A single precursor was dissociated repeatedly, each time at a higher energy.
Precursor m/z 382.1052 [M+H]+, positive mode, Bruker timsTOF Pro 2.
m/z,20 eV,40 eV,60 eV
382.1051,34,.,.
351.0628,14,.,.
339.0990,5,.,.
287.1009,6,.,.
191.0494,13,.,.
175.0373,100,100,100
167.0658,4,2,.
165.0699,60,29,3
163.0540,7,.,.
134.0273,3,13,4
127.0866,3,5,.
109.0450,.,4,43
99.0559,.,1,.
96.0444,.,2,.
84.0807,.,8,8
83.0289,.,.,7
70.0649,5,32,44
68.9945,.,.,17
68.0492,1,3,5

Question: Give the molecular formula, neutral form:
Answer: C14H18F3N3O4S
Question: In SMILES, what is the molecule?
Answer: S(=O)(=O)(NC)C1CCN(C(=O)NCc2ccc(OC(F)(F)F)cc2)C1
